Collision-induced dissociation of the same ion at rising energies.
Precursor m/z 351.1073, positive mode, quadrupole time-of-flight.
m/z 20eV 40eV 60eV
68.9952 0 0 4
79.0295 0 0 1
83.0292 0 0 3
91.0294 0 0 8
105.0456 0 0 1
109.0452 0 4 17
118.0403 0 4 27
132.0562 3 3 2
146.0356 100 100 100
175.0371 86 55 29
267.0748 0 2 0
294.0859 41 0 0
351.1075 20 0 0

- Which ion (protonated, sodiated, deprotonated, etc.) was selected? [M+H]+
- Annotate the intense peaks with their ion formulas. 175.0371 C8H6F3O+, 118.0403 C6H4N3+
- Molecular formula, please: C16H13F3N4O2
- Identify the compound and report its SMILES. c1(OC(F)(F)F)ccc(CN(C)C(=O)c2cnn3cccnc23)cc1
- What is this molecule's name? N-methyl-N-{[4-(trifluoromethoxy)phenyl]methyl}pyrazolo[1,5-a]pyrimidine-3-carboxamide
